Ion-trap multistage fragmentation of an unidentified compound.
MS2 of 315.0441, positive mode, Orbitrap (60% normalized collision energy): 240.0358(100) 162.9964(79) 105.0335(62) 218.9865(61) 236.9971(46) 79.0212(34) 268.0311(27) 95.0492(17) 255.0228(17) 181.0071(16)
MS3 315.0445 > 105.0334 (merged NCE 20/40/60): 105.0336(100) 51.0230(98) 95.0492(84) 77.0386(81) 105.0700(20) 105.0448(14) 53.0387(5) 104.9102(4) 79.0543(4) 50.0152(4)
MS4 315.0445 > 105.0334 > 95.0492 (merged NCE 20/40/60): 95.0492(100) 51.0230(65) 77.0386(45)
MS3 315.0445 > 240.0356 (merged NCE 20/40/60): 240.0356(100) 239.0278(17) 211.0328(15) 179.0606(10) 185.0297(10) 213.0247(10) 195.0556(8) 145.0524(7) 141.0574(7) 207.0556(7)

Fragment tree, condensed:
C15H11N2O4S+ -(C8H6N2O3S)-> C7H5O+
C15H11N2O4S+ -(C2H3O3)-> C13H8N2OS+
Adduct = [M+H]+
Formula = C15H10N2O4S
Smiles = OC(=O)c1cc2c(N)c(C(=O)c3ccccc3)sc2[nH]c1=O
